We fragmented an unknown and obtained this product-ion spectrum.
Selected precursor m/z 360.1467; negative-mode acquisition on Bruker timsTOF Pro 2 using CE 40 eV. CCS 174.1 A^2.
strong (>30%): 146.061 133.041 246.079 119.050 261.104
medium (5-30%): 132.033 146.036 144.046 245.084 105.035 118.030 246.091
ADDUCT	[M-H]-
FORMULA	C20H19N5O2
SMILES	Cc1cc2cc(CNC(=O)CCn3nnc4ccccc4c3=O)ccc2[nH]1
